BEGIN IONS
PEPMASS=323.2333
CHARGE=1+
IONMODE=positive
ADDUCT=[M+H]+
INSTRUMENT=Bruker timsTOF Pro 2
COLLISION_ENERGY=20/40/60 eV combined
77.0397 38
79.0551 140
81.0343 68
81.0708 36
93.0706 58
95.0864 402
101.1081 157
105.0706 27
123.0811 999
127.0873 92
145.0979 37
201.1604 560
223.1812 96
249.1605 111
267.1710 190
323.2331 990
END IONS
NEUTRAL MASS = 322.2256
CANDIDATE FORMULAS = C18H30N2O3 (+1.2 ppm), C15H31FN2O4 (-2.4 ppm), C13H31ClN6O (+3.8 ppm), C18H30F4 (-7.3 ppm), C14H26N8O (+9.5 ppm); 15 CHNOPSFCl formulas within 10 ppm
FORMULA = C18H30N2O3
PRECURSOR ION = C18H31N2O3+
NEUTRAL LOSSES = C4H8 (butene) to 267.1710
SMILES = CC(C)COC(=O)N1CCCN(C(=O)C2C3CCCCC32)CC1
